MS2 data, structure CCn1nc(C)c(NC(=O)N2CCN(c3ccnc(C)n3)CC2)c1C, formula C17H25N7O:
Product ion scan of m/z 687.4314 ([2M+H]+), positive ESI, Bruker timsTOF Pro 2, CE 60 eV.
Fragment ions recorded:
136.0885 41
166.0975 24
179.1303 100
205.1098 20
344.2223 93
